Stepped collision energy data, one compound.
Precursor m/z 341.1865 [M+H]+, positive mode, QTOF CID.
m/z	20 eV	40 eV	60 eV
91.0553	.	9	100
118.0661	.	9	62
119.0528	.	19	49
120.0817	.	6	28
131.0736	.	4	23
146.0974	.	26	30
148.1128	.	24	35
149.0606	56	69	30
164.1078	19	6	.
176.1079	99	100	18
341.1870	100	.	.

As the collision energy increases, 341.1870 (C20H25N2O3+) gives way to 91.0553 (C7H7+) as the dominant ion.
Assigned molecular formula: C20H24N2O3. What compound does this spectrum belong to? 2-(methoxymethyl)-N-{[2-(morpholin-4-yl)phenyl]methyl}benzamide. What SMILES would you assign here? COCc1ccccc1C(=O)NCc1ccccc1N1CCOCC1.
